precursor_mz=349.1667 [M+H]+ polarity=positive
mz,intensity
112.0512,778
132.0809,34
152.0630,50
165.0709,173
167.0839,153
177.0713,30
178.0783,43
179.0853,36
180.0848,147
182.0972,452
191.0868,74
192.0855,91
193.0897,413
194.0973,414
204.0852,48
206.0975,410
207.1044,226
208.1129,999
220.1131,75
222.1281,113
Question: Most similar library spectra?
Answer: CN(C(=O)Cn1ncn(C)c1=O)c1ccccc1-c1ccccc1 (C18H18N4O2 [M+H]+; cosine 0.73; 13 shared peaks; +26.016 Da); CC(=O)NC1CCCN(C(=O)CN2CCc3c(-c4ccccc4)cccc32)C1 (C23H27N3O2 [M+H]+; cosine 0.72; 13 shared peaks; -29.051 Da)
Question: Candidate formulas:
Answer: C13H20N10S (+0.3 ppm), C20H20N4O2 (+2.3 ppm), C15H21ClN8 (+4.7 ppm); 61 CHNOPSFCl formulas within 10 ppm
Question: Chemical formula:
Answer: C20H20N4O2
Question: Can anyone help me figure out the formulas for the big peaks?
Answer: 208.1129 C15H14N+, 207.1044 C15H13N+, 206.0975 C15H12N+, 194.0973 C14H12N+, 193.0897 C14H11N+, 182.0972 C13H12N+, 165.0709 C13H9+, 112.0512 C4H6N3O+
Question: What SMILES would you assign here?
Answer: Cn1cnn(CC(=O)N2CCCc3cc(-c4ccccc4)ccc32)c1=O
Question: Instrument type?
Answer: Bruker timsTOF Pro 2
Question: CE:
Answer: 60 eV
Question: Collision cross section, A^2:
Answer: 187.6
